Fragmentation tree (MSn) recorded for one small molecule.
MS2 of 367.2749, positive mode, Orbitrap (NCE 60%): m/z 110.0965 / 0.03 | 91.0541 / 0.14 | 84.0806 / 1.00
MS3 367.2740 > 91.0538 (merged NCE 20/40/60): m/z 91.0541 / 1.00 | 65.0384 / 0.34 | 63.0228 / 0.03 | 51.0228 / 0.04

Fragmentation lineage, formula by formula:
C24H35N2O+ -(C17H28N2O)-> C7H7+
Ion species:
[M+H]+
Molecular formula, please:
C24H34N2O
Can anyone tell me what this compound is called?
bepridil
Structure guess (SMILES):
CC(C)COCC(CN(Cc1ccccc1)c1ccccc1)N1CCCC1
